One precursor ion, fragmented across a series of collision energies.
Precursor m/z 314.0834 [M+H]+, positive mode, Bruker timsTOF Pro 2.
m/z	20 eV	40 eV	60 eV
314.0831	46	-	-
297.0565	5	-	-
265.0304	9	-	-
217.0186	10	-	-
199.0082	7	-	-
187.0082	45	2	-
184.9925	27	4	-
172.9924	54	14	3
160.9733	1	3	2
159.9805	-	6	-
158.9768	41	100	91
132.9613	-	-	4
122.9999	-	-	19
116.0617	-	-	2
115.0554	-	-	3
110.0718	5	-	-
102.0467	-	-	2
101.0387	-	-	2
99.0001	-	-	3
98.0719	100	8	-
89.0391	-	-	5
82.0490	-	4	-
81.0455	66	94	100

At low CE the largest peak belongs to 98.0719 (C4H8N3+); by high CE, 81.0455 (C4H5N2+) is largest.
From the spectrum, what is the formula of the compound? C14H17Cl2N3O
Output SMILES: COCCC(NCc1cc[nH]n1)c1ccc(Cl)c(Cl)c1
